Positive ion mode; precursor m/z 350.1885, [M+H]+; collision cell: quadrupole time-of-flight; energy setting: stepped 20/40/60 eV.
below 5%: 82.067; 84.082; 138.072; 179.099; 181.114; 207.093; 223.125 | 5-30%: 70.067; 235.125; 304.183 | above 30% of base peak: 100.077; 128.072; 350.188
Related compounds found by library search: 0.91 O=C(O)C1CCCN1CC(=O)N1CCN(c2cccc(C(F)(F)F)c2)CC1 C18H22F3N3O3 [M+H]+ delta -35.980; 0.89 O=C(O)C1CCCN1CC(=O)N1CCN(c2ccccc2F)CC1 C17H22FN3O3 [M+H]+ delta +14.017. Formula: C18H24FN3O3. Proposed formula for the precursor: C18H25FN3O3+. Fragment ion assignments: 304.183 C17H23FN3O+; 235.125 C13H16FN2O+; 128.072 C6H10NO2+; 100.077 C5H10NO+; 70.067 C4H8N+. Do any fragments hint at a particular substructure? 70.067 = pyrrolinium (proline/pyrrolidine immonium). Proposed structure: O=C(O)C1CCCN1CCC(=O)N1CCN(c2ccc(F)cc2)CC1.
